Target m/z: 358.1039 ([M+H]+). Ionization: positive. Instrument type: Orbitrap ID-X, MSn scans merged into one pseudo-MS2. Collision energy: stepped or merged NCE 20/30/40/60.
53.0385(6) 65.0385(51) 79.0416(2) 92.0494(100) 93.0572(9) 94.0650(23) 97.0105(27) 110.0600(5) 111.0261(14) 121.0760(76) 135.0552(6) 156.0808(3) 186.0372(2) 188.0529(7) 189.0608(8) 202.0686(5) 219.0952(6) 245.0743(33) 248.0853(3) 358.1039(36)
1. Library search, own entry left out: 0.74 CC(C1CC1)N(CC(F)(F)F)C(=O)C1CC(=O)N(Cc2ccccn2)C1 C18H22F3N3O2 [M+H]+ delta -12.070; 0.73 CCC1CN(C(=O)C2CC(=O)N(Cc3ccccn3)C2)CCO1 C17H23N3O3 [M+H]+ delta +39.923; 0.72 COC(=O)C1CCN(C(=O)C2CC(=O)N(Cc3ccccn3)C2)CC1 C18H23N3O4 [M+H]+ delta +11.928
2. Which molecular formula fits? C18H19N3OS2
3. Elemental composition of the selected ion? C18H20N3OS2+
4. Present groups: urea; pyridine; thiophene
5. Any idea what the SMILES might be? O=C(NCc1cccs1)N(CCc1cccs1)Cc1cccnc1
